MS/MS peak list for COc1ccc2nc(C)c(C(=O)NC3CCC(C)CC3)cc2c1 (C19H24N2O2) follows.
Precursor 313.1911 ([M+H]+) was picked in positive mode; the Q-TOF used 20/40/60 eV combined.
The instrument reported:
mz,intensity
115.0551,56
129.0581,172
131.0736,73
145.0654,53
157.0528,155
159.0685,44
172.0764,623
200.0709,239
202.0868,188
217.0974,114
313.1916,999
